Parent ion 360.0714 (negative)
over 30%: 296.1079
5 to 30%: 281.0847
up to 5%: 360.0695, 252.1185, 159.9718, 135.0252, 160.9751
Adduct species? [M-H]-. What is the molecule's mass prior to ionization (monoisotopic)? 361.0784. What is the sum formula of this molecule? C18H16FNO4S. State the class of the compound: Phenylpropanoids and polyketides / Stilbenes. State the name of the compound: Polmacoxib. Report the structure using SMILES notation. CC1(C)OC(c2ccc(S(N)(=O)=O)cc2)=C(c2cccc(F)c2)C1=O. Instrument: Orbitrap ID-X. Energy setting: NCE 30.
